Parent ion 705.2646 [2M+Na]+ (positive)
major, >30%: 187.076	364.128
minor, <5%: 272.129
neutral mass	341.1376
formula	C18H19N3O4
smiles	N1(C(=O)c2coc3ccc(C(C)C)cc23)CCOCC1c1ncon1
instrument	Bruker timsTOF Pro 2
collision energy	60 eV
ccs	257.4
